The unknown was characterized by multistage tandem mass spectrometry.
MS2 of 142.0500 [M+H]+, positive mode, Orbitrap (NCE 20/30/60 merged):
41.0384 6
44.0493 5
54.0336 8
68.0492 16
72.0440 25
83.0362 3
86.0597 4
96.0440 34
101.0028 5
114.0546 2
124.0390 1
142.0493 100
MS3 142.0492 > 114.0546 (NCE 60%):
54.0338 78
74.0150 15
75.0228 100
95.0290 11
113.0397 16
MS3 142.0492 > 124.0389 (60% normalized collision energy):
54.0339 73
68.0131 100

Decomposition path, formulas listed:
C6H8NO3+ -(CO)-> C5H8NO2+
C6H8NO3+ -(H2O)-> C6H6NO2+
FORMULA: C6H7NO3
SMILES: O=C(O)CCc1cnco1
